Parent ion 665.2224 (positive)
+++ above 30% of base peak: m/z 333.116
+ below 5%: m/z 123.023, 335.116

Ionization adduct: [2M+H]+
Write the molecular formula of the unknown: C19H13FN4O
Instrument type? Bruker timsTOF Pro 2
Collision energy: 40 eV
Collision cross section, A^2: 249.2
